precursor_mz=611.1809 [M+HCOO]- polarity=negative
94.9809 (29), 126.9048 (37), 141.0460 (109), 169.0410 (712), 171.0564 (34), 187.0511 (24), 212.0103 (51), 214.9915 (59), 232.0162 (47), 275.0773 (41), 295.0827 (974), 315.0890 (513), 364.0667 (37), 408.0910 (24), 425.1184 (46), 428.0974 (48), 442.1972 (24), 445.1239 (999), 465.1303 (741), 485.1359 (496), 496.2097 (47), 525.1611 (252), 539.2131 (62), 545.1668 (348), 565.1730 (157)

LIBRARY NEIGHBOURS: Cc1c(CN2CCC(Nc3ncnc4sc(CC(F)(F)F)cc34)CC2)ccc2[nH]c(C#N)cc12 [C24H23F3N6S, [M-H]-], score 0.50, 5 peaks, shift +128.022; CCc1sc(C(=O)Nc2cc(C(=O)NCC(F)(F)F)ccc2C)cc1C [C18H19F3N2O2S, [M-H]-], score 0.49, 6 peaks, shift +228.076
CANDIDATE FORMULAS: C27H25F3N8OS (+0.5 ppm), C17H34F3N8O4PS2 (-1.3 ppm), C16H33ClF5N6O6P (+3.4 ppm), C29H34ClF3N2S2 (+4.1 ppm); 331 CHNOPSFCl formulas within 5 ppm
FORMULA: C27H25F3N8OS
FRAGMENTS: 565.1730 C27H24F3N8OS-, 295.0827 C13H13F2N4S-, 275.0773 C13H12FN4S-, 232.0162 C8H5F3N3S-, 171.0564 C10H7N2O-, 169.0410 C10H5N2O-, 141.0460 C9H5N2-
NEUTRAL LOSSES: CH2O2 (formic acid from the adduct) to 565.1730
RDBE: 18
SMILES: N#Cc1cc2cc(CN3CCC(Nc4ncnc5sc(CC(F)(F)F)cc45)CC3)c(O)cc2n1Cc1cn[nH]c1
INSTRUMENT: Orbitrap ID-X
COLLISION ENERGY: stepped or merged NCE 20/30/60
